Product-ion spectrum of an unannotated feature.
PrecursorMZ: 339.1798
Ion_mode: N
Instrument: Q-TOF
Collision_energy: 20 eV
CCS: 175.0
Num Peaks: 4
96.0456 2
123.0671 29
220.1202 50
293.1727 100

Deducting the [M+HCOO]- adduct from the precursor gives 339.1798 - 44.9982 = 294.1816 Da.
Formula: C13H22N6O2, +4.0 ppm, RDBE 6 (one of 16 candidates at 10 ppm).
Fragments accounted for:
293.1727 C13H21N6O2-, loss of formic acid from the adduct (CH2O2)
220.1202 C10H14N5O-, loss of C4H9NO3
123.0671 C5H7N4-, loss of C9H16N2O4
Answer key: 2-{1-[(1-cyclopropyl-1H-1,2,3,4-tetrazol-5-yl)methyl]-3-hydroxypiperidin-3-yl}-N-methylacetamide (C13H22N6O2); SMILES CNC(=O)CC1(O)CCCN(Cc2nnnn2C2CC2)C1
